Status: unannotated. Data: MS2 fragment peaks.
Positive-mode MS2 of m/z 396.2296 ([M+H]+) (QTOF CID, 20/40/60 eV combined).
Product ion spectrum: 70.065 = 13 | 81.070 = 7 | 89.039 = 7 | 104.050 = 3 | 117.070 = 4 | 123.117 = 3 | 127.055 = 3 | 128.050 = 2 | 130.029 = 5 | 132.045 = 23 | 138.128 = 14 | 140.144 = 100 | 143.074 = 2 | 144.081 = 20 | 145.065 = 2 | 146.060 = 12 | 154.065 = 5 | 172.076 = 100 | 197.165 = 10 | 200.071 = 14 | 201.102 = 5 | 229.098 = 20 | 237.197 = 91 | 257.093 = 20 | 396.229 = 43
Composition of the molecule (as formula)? C23H29N3O3. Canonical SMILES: CC1CCN(C(=O)CNC(=O)C2c3ccccc3C(=O)N2C2CC2)CC12CCC2.
